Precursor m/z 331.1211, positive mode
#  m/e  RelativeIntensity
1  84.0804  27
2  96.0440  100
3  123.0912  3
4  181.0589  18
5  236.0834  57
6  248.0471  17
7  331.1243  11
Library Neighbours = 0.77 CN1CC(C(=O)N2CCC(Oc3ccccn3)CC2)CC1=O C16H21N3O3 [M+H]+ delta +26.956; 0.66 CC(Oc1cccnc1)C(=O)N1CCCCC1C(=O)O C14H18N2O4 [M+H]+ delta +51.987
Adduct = [M+H]+
Formula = C18H19ClN2O2
Fragments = 236.0834 C13H15ClNO+, 123.0912 C7H11N2+, 96.0440 C5H6NO+, 84.0804 C5H10N+
Smiles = O=C(Cc1ccc(Cl)cc1)N1CCC(Oc2ccncc2)CC1
Instrument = Orbitrap ID-X
Collision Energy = 20% (normalized)
